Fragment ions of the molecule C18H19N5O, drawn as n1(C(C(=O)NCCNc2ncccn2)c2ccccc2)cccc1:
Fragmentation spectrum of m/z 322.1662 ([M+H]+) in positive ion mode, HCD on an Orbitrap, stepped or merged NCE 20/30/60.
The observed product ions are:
| m/z | rel. int. |
|---|---|
| 91.054 | 14 |
| 120.055 | 15 |
| 122.071 | 100 |
| 129.070 | 14 |
| 132.081 | 22 |
| 137.082 | 14 |
| 156.081 | 79 |
| 160.076 | 14 |
| 184.076 | 45 |
| 227.128 | 19 |
| 304.156 | 17 |
| 322.166 | 71 |
